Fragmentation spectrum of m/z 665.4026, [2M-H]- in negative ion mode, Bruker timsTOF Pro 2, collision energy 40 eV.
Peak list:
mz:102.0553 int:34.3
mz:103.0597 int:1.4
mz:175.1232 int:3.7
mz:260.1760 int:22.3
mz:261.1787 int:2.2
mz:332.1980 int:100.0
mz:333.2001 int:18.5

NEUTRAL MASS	333.2052
FORMULA	C18H27N3O3
RDBE	7
GROUPS	carboxylic acid; amide; tertiary amine; aniline nitrogen; benzene ring; piperazine
SMILES	Cc1cccc(N2CCN(CCC(=O)N(C)CCC(=O)O)CC2)c1
